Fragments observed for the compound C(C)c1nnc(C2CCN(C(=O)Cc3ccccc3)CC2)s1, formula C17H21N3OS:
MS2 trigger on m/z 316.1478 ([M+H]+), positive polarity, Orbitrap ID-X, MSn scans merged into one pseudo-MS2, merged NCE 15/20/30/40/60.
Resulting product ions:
m/z=316.1475, I=1.000;
m/z=198.1059, I=0.607;
m/z=91.0541, I=0.488;
m/z=181.0793, I=0.182;
m/z=82.0650, I=0.164;
m/z=298.1373, I=0.122;
m/z=109.0759, I=0.108;
m/z=110.0599, I=0.055;
m/z=80.0493, I=0.047;
m/z=56.0494, I=0.046;
m/z=167.0637, I=0.045;
m/z=184.1120, I=0.034;
m/z=55.0542, I=0.031;
m/z=115.0323, I=0.030;
m/z=196.0902, I=0.025;
m/z=126.0371, I=0.024
